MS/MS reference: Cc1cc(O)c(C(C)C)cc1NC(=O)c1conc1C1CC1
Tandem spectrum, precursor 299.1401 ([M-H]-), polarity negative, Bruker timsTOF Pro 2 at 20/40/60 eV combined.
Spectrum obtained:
# >30%
174.0932; 255.1509; 256.0856; 299.1409
# 5-30%
150.0436; 162.0931; 163.1005; 164.1080; 176.1084; 188.1077; 189.0437; 190.0879; 200.1083; 202.1238; 212.0965; 215.0467; 232.0983; 239.1212; 258.1008; 284.1164
Collision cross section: 175.3
